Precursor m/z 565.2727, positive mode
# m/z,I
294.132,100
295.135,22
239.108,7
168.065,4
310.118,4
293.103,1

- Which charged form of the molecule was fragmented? [2M+Na]+
- Which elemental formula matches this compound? C13H21NO5
- Substructures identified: carboxylic acid, amide, morpholine
- Suggested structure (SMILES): C1(CC(=O)N2CCOCC2CC(=O)O)CCCCO1
- Best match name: 2-{4-[2-(oxan-2-yl)acetyl]morpholin-3-yl}acetic acid
- Instrument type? Bruker timsTOF Pro 2
- Energy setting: stepped 20/40/60 eV
- CCS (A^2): 223.9
